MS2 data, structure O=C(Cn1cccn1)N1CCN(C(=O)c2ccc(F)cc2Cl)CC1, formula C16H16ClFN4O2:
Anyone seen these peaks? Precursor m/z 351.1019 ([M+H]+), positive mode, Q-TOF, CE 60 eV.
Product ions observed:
mz | Relative intensity % | assignment
156.9873 | 100 | 
128.9906 | 68 | C6H3ClF+
108.9844 | 10 | C6H2Cl+
81.0455 | 6 | 
